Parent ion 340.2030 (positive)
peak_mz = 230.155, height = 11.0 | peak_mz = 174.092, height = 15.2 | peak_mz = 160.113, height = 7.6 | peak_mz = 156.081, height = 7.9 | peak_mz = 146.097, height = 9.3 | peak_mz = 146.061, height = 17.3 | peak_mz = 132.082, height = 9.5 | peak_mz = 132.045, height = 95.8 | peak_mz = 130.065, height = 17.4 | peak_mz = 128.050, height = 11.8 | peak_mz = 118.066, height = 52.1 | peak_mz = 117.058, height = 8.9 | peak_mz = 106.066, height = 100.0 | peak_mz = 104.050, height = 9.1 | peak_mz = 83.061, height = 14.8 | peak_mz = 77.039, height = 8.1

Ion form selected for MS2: [M+H]+. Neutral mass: 339.1947. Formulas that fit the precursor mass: C10H26FN9OS (-2.3 ppm), C20H25N3O2 (+3.1 ppm), C16H31ClFNO3 (-5.7 ppm); 27 CHNOPSFCl formulas within 10 ppm. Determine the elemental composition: C20H25N3O2. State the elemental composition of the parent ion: C20H26N3O2+. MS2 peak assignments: 174.092 C11H12NO+; 146.061 C9H8NO+; 132.045 C8H6NO+; 130.065 C9H8N+; 128.050 C9H6N+; 118.066 C8H8N+; 106.066 C7H8N+; 83.061 C4H7N2+. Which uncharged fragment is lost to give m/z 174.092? C9H14N2O. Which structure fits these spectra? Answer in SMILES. O=C(CCCc1nc(C2CC2)no1)N1CCCCCc2ccccc21. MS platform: Bruker timsTOF Pro 2. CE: 60 eV. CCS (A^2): 183.7.
